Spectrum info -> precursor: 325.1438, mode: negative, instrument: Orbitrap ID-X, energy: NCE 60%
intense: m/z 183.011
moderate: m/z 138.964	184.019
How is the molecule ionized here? [M+Cl]-
Monoisotopic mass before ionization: 290.1743
Composition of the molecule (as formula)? C15H22N4O2
Deduce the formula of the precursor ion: C15H22ClN4O2-
Equivalents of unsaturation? 7
